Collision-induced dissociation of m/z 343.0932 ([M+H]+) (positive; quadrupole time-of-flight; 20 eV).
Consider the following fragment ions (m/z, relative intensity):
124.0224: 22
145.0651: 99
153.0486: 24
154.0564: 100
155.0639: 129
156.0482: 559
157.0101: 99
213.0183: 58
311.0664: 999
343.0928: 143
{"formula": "C15H16F2N2O3S", "smiles": "COC(C)c1nc(CN(C)C(=O)c2cc(F)c(O)c(F)c2)cs1"}
